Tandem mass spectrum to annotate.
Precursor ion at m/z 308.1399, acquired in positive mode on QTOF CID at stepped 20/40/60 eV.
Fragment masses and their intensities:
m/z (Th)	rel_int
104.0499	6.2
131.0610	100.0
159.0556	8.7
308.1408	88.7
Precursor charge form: [M+H]+. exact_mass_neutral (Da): 307.1321. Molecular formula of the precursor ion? C18H18N3O2+. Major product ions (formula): 159.0556 C9H7N2O+, 131.0610 C8H7N2+, 104.0499 C7H6N+. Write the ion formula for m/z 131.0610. C8H7N2+. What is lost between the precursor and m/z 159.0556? C9H11NO. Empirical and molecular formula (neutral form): C18H17N3O2. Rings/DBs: 12. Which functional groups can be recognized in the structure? amide, benzene ring, pyridine. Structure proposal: CC1CN(C(=O)Cc2c[nH]c3ncccc23)c2ccccc2O1. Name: 1-(2-methyl-3,4-dihydro-2H-1,4-benzoxazin-4-yl)-2-{1H-pyrrolo[2,3-b]pyridin-3-yl}ethan-1-one.
